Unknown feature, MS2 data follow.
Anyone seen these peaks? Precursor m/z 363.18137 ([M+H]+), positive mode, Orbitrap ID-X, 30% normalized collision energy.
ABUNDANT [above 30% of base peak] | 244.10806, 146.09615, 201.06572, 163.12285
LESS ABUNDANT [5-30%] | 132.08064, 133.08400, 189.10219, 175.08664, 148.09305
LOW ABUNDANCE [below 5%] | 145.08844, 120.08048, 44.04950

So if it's [M+H]+, the molecule itself is 363.18137 - 1.0073 = 362.1741 Da.
Of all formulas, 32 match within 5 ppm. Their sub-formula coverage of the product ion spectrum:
C21H22N4O2 -0.5 ppm, 94%
C11H20F2N10O2 +0.6 ppm, 80%
C13H24ClFN8O -1.3 ppm, 87%
C18H23FN4O3 -3.7 ppm, 94%
C9H25F2N8O3P -4.0 ppm, 87%
Rather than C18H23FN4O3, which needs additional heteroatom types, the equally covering C21H22N4O2 is selected (-0.5 ppm, RDBE 13).
Main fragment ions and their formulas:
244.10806 C13H14N3O2+, loss of C8H9N
201.06572 C11H9N2O2+, loss of C10H14N2
189.10219 C11H13N2O+, loss of C10H10N2O
175.08664 C10H11N2O+, loss of C11H12N2O
163.12285 C10H15N2+, loss of C11H8N2O2
146.09615 C10H12N+, loss of C11H11N3O2
145.08844 C10H11N+, loss of C11H12N3O2
132.08064 C9H10N+, loss of C12H13N3O2
What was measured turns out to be Cn1c(=O)ccc2ccc(NC(=O)NCCN3CCc4ccccc43)cc21, i.e. C21H22N4O2.
